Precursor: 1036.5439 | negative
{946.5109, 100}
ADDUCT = [M+HCOO]-
FORMULA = C44H73N13O13
FRAGMENTS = 946.5109 C42H68N13O12-
GROUPS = amide, lactam, alcohol, primary amine, benzene ring
SMILES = CC(=O)NC(C(=O)NC(CO)C(=O)NC1CCNC(=O)C(C(C)O)NC(=O)C(CCN)NC(=O)C(CCN)NC(=O)C(CC(C)C)NC(=O)C(Cc2ccccc2)NC(=O)C(CCN)NC1=O)C(C)O
INSTRUMENT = Orbitrap ID-X
COLLISION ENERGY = 15% (normalized)
